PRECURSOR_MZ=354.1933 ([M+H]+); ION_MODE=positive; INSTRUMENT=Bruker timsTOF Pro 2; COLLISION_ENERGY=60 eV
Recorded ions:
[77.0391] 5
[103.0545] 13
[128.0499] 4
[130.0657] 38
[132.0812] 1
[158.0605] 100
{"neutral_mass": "353.1852", "precursor_ion": "C19H24N5O2+", "formula": "C19H23N5O2", "groups": "amide, alcohol, benzene ring, indole", "smiles": "Cn1cnnc1C1CC(O)C(CNC(=O)c2cn(C)c3ccccc23)C1"}
